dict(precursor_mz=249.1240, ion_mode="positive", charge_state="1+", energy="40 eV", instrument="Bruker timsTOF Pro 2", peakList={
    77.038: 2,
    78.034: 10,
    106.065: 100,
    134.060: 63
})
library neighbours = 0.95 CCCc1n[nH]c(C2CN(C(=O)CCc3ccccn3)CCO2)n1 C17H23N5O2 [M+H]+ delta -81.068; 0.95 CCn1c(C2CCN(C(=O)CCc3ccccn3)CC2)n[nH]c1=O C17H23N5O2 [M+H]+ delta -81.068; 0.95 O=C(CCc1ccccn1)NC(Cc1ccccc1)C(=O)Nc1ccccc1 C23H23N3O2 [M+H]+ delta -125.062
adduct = [M+H]+
candidate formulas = C13H16N2O3 (+2.5 ppm), C11H18F2N2S (+3.4 ppm), C12H21ClO3 (-4.8 ppm); 11 CHNOPSFCl formulas within 10 ppm
formula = C13H16N2O3
fragments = 134.060 C8H8NO+; 106.065 C7H8N+; 78.034 C5H4N+
name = (2R)-1-[3-(pyridin-2-yl)propanoyl]pyrrolidine-2-carboxylic acid
smiles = O=C(O)C1CCCN1C(=O)CCc1ccccn1
